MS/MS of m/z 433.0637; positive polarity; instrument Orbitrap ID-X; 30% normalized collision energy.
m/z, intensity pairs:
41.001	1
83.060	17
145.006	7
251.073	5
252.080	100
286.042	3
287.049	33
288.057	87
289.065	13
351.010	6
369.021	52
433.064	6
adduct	[M+H]+
fragments	289.065 C14H11ClFN4+, 287.049 C14H9ClFN4+, 251.073 C14H8FN4+, 145.006 C4H5N2O2S+, 83.060 C4H7N2+
formula	C18H14ClFN6O2S
rdbe	14
smiles	Cn1cc(S(=O)(=O)Nc2nc3ccccc3nc2Nc2ccc(F)c(Cl)c2)cn1
